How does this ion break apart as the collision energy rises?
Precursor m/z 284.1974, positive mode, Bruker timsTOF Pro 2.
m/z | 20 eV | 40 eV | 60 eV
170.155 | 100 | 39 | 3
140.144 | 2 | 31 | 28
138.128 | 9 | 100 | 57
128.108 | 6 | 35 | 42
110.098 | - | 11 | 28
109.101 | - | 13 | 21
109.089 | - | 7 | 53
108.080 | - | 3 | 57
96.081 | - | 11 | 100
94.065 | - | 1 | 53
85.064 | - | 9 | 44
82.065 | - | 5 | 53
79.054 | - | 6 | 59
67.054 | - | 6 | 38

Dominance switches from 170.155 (C10H20NO+) to 96.081 (C6H10N+) across the collision energy range.
Adduct: [M+H]+
Fragments: 170.155 C10H20NO+, 140.144 C9H18N+, 138.128 C9H16N+, 128.108 C7H14NO+, 110.098 C7H12N+, 109.101 C8H13+, 109.089 C7H11N+, 108.080 C7H10N+
Formula: C14H25N3O3
Name: 3-(methoxymethyl)-5-{[2-(methoxymethyl)-2-propylpyrrolidin-1-yl]methyl}-1,2,4-oxadiazole
Smiles: O(C)CC1(CCC)CCCN1Cc1nc(COC)no1
